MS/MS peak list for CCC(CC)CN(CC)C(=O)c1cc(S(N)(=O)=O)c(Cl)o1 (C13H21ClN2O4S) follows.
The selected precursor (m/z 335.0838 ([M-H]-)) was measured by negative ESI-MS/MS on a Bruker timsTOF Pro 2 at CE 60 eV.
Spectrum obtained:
63.995 8
77.966 87 NO2S-
78.011 17
91.991 96
120.009 100
121.053 31
134.024 15 C7H4NO2-
134.062 25
134.073 4
136.040 7 C7H6NO2-
148.039 29 C8H6NO2-
149.048 12
163.101 4
180.139 5
192.103 5 C11H14NO2-
220.134 62 C13H18NO2-
Collision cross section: 182.9
